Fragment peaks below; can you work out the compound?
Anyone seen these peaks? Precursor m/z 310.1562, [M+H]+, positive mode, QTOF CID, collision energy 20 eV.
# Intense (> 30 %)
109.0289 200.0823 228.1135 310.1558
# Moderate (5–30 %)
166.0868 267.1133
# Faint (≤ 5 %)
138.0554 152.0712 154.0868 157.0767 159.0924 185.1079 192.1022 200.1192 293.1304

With [M+H]+ as the ion type, we get M = 310.1562 - 1.0073 = 309.1489.
Filtering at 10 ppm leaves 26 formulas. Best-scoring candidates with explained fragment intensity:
C8H20FN9OS -2.0 ppm, 63%
C10H21ClFN7O +2.9 ppm, 96%
C9H21FN7O2P +3.5 ppm, 100%
C18H19N3O2 +3.9 ppm, 100%
C8H17F2N9O2 +5.2 ppm, 99%
Tied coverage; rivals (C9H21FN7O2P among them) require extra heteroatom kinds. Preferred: C18H19N3O2, +3.9 ppm, RDBE 11.
Fragment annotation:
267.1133 C16H15N2O2+, loss of C2H5N
228.1135 C13H14N3O+, loss of C5H6O
200.0823 C11H10N3O+, loss of C7H10O
166.0868 C9H12NO2+, loss of C9H8N2
109.0289 C6H5O2+, loss of C12H15N3
Fragments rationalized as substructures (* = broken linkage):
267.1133 *c1ccccc1N1CCCN(C(=O)c2occc2*)CC1
228.1135 *C(=O)N1CCCN(c2ccccc2C#N)CC1
109.0289 *C(=O)c1occc1C
Compound: Cc1ccoc1C(=O)N1CCCN(c2ccccc2C#N)CC1; Formula: C18H19N3O2
